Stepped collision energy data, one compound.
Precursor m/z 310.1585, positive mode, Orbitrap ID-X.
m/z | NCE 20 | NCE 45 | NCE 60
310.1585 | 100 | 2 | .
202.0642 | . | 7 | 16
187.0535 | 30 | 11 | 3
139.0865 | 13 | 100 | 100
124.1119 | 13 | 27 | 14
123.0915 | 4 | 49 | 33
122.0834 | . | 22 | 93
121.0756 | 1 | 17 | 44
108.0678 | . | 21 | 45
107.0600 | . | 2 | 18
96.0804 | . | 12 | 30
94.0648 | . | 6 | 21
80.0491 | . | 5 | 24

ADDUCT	[M+H]+
FRAGMENTS	202.0642 C7H12N3O2S+; 187.0535 C7H11N2O2S+; 124.1119 C8H14N+; 123.0915 C7H11N2+; 122.0834 C7H10N2+; 121.0756 C7H9N2+; 108.0678 C6H8N2+; 107.0600 C6H7N2+
FORMULA	C15H23N3O2S
SMILES	CN(C)c1ccc(S(=O)(=O)N2CCCC2C2CCC2)cn1
NAME	5-[(2-cyclobutylpyrrolidin-1-yl)sulfonyl]-N,N-dimethylpyridin-2-amine
